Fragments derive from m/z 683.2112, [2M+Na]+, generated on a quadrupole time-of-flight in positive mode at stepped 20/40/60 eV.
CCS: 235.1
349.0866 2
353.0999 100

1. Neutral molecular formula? C14H14F4N4O
2. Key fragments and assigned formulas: 353.0999 C14H14F4N4NaO+
